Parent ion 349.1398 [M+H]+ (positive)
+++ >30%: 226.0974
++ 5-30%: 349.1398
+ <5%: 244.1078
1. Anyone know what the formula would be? C18H16N6O2
2. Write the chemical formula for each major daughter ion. 226.0974 C13H12N3O+
3. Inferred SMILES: O=C(NCc1cccc(CNC(=O)c2cnccn2)c1)c1cnccn1
4. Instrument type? Orbitrap ID-X
5. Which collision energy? NCE 15%
